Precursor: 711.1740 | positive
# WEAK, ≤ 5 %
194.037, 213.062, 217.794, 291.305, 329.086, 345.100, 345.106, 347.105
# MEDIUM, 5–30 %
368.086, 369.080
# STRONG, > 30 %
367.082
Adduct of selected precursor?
[2M+Na]+
So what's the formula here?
C18H17ClN2O3
Proposed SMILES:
O=C(Cc1cccc(O)c1)NC1CCN(c2ccccc2Cl)C1=O
Which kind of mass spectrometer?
Bruker timsTOF Pro 2
Collision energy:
40 eV
CCS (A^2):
292.5
